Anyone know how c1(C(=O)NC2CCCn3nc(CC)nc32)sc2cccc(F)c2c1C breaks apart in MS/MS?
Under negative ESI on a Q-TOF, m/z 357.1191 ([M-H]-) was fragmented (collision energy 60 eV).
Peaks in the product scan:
m/z 70.997 (5), m/z 96.058 (12), m/z 119.030 (22), m/z 133.045 (8), m/z 145.011 (27) (C9H5S-), m/z 164.010 (40) (C9H5FS-), m/z 165.018 (100) (C9H6FS-)
